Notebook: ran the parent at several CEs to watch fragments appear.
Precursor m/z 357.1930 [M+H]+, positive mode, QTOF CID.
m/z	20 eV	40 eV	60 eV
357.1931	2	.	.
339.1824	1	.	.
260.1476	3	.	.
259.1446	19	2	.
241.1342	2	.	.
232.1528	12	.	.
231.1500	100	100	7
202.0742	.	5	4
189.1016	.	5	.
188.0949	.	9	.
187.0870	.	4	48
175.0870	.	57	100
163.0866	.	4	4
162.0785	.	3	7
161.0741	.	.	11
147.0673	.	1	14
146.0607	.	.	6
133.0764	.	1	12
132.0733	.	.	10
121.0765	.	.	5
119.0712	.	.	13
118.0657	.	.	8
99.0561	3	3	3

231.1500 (C14H19N2O+) rules the low-energy spectrum, and 175.0870 (C10H11N2O+) rules the high-energy one.
- Peak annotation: 259.1446 C15H19N2O2+; 231.1500 C14H19N2O+; 187.0870 C11H11N2O+; 175.0870 C10H11N2O+; 133.0764 C8H9N2+
- Formula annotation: C19H24N4O3
- Propose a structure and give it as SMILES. CCCCC(Nc1ccc2c(c1)NC(=O)CC2)C(=O)Nc1cc(C)on1
